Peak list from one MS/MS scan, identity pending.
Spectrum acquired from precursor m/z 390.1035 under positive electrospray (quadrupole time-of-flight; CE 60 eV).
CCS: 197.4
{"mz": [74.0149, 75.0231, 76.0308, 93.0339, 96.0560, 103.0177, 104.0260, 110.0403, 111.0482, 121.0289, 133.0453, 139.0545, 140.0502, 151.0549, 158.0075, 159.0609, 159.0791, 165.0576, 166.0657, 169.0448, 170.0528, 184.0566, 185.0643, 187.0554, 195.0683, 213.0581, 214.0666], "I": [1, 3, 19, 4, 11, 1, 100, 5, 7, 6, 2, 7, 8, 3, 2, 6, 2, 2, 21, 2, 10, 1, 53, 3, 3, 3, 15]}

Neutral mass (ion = [M+H]+): 390.1035 - 1.0073 = 389.0962 Da.
Elemental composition C17H16FN5O3S (+1.1 ppm, RDBE 12), picked from 148 formulas within 10 ppm.
How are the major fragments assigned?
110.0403 C6H5FN+, loss of C11H12N4O3S
96.0560 C4H6N3+, loss of C13H11FN2O3S
75.0231 C6H3+, loss of C11H14FN5O3S
Bond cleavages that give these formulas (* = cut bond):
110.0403 *Nc1ccccc1F
96.0560 *Cc1ncnn1C
The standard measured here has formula C17H16FN5O3S and structure Cn1ncnc1CNC(=O)c1ccc(S(=O)(=O)Nc2ccccc2F)cc1.
